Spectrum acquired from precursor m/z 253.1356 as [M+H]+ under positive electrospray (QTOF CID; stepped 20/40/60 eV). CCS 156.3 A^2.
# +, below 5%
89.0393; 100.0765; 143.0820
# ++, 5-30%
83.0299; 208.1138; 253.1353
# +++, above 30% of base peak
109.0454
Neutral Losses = CH3NO (formamide (or NH3 + CO)) to 208.1138
Formula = C13H17FN2O2
Smiles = CC1CN(Cc2ccccc2F)CC(C(N)=O)O1
